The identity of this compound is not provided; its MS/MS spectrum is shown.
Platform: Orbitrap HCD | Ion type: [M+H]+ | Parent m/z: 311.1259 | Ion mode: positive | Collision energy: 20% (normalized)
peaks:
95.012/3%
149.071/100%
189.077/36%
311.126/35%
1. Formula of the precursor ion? C15H15N6O2+
2. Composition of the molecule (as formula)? C15H14N6O2
3. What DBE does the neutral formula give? 12
4. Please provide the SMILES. O=C(NCCn1nc(-n2cccn2)ccc1=O)c1ccccn1
